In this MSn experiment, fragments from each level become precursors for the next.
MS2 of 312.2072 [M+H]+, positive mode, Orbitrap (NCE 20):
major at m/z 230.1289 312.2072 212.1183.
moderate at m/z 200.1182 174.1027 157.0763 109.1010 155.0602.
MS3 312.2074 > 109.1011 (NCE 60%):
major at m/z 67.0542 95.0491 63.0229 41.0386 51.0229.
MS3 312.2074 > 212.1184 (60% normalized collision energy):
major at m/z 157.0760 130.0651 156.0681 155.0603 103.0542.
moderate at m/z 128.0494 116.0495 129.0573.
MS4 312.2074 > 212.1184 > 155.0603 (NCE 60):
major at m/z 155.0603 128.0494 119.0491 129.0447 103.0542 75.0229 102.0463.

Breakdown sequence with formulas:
C19H26N3O+ -(C11H13N3O)-> C8H13+
C19H26N3O+ -(C6H12O)-> C13H14N3+ -(C3H7N)-> C10H7N2+
1. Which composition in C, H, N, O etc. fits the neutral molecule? C19H25N3O
2. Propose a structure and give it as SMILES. c1cncn1-c1ccccc1CNC1CCOC2(CCCC2)C1
